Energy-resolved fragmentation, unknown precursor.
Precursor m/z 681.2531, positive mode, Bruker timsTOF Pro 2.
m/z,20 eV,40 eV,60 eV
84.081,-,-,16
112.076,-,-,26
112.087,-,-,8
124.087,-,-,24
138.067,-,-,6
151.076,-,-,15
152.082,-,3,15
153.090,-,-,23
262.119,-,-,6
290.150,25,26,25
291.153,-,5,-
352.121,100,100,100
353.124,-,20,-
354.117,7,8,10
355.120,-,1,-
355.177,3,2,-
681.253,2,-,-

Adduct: [2M+Na]+
Fragments: 352.121 C16H19N5NaOS+; 112.076 C6H10NO+; 84.081 C5H10N+
Formula: C16H19N5OS
Smiles: C=CCn1c(SCN2CCCCC2=O)nnc1-c1cccnc1
Name: 1-({[4-(prop-2-en-1-yl)-5-(pyridin-3-yl)-4H-1,2,4-triazol-3-yl]sulfanyl}methyl)piperidin-2-one
